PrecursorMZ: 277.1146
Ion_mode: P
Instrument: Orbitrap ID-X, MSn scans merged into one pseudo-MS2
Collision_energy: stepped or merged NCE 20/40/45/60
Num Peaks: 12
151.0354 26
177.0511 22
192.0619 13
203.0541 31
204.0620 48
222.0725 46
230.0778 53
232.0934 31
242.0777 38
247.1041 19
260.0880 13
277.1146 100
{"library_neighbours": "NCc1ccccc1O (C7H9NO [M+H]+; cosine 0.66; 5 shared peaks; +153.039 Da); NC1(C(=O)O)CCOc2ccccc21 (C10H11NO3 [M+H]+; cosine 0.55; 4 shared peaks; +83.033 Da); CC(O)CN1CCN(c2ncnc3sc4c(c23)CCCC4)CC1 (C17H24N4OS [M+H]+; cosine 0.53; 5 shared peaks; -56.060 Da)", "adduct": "[M+H]+", "formula": "C15H14F2N2O", "smiles": "NC1CCOC1c1cncc(-c2cc(F)cc(F)c2)c1"}
